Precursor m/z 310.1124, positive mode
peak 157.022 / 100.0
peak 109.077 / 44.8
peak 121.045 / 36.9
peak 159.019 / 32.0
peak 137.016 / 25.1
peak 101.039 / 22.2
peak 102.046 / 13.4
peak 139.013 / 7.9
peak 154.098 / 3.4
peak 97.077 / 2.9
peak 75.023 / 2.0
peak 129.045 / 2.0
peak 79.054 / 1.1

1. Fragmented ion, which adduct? [M+H]+
2. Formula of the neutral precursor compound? C15H17ClFN3O
3. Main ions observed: 157.022 C8H7ClF+; 154.098 C7H12N3O+; 121.045 C8H6F+; 109.077 C6H9N2+; 101.039 C8H5+
4. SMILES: Cc1cc(C)n(CC(=O)NC(C)c2ccc(F)cc2Cl)n1
5. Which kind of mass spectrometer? Bruker timsTOF Pro 2
6. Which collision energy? 40 eV
7. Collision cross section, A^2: 173.6
